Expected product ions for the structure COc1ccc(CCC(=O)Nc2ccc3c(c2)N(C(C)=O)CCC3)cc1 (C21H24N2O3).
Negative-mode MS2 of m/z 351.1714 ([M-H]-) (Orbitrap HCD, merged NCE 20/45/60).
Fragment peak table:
30-100% | 147.0919, 351.1710
5-30% | 119.0494, 189.1022, 309.1597
0-5% | 41.0027, 41.9980, 161.0597, 161.1075, 229.0972
